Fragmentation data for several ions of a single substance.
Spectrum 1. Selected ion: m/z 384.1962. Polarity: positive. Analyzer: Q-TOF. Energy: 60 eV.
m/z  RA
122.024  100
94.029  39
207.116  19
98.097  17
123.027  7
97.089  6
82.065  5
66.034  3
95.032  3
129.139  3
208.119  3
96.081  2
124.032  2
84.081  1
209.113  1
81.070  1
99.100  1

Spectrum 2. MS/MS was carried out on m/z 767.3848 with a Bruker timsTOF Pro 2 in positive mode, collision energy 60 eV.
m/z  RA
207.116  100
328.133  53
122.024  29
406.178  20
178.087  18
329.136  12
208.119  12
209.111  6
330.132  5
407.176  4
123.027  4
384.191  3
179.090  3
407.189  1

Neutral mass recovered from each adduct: 383.1889 from 384.1962 as [M+H]+; 383.1888 from 767.3848 as [2M+H]+.
What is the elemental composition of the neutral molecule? C18H29N3O4S. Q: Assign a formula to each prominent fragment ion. from the [M+H]+ precursor, 207.116 C8H19N2O2S+, 122.024 C6H4NO2+, 98.097 C6H12N+, 97.089 C6H11N+, 94.029 C5H4NO+. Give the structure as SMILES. CC(C)COc1ncccc1C(=O)N1CCCC(CN(C)S(C)(=O)=O)C1.
